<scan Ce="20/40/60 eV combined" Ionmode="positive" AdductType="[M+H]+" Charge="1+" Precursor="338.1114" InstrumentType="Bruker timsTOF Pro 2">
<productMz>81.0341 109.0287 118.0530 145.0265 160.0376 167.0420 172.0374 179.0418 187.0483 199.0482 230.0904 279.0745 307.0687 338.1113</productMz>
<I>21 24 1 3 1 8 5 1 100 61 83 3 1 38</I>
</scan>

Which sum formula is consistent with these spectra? C16H14F3N3O2. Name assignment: 2-(furan-3-yl)-N-methyl-N-{[5-(trifluoromethyl)-1H-1,3-benzodiazol-2-yl]methyl}acetamide. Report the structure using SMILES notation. CN(Cc1nc2cc(C(F)(F)F)ccc2[nH]1)C(=O)Cc1ccoc1.
